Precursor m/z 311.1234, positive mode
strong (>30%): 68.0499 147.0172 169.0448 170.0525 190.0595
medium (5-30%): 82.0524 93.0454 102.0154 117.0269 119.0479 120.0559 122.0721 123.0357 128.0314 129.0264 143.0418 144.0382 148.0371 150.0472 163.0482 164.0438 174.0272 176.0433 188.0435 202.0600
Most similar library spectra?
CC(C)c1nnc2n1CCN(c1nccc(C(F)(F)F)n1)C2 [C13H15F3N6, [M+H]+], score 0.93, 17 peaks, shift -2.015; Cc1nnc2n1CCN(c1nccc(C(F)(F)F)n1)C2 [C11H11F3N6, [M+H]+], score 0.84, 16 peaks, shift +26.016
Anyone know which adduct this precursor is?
[M+H]+
What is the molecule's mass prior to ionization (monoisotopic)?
310.1154
What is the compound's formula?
C13H13F3N6
Proposed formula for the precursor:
C13H14F3N6+
What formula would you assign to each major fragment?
190.0595 C7H7F3N3+, 170.0525 C7H6F2N3+, 164.0438 C5H5F3N3+, 150.0472 C7H5FN3+, 147.0172 C5H2F3N2+, 144.0382 C5H4F2N3+, 129.0264 C5H3F2N2+, 122.0721 C6H8N3+
Annotated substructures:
pyrimidine; trifluoromethyl
Chemical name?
2-{3-cyclopropyl-5H,6H,7H,8H-[1,2,4]triazolo[4,3-a]pyrazin-7-yl}-4-(trifluoromethyl)pyrimidine
Suggested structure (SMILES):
n12c(nnc1C1CC1)CN(c1nccc(C(F)(F)F)n1)CC2
MS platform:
Bruker timsTOF Pro 2
Collision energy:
60 eV
CCS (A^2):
169.0
